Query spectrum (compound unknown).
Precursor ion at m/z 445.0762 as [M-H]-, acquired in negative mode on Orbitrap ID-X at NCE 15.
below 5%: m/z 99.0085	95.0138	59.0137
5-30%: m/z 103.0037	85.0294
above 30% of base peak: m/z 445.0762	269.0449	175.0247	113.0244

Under [M-H]-, neutral M equals 445.0762 + 1.0073 = 446.0835 Da.
We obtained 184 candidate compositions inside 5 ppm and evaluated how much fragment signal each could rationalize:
C22H19FO7S -0.2 ppm, 100%
C18H10N10O5 -0.2 ppm, 100%
C14H15FN6O10 +0.2 ppm, 100%
C21H18O11 -3.2 ppm, 100%
Fragment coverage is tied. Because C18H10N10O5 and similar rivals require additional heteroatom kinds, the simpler C21H18O11 is chosen (-3.2 ppm; RDBE 13).
Product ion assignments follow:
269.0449 C15H9O5-, loss of an anhydro-hexuronic acid (C6H8O6)
175.0247 C6H7O6-, loss of C15H10O5; glucuronate minus water
113.0244 C5H5O3-, loss of C16H12O8; hexuronic-acid or hexose ring fragment
103.0037 C3H3O4-, loss of C18H14O7
85.0294 C4H5O2-, loss of C17H12O9
59.0137 C2H3O2-, loss of C19H14O9; acetate or sugar cross-ring ion
Fragment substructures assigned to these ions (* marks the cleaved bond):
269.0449 *Oc1cc(O)c2c(=O)cc(-c3ccc(O)cc3)oc2c1
175.0247 *C1OC(C(=O)O)C(O)C(O)C1O
103.0037 *OC(C(=O)O)C(*)O
What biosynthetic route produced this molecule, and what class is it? Shikimates and Phenylpropanoids / Flavonoids
Occurs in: Tanacetum parthenium, Scutellaria baicalensis, among others
Solution: apigenin-7-O-glucuronide (C21H18O11), SMILES O=C(O)C1OC(Oc2cc(O)c3c(=O)cc(-c4ccc(O)cc4)oc3c2)C(O)C(O)C1O.
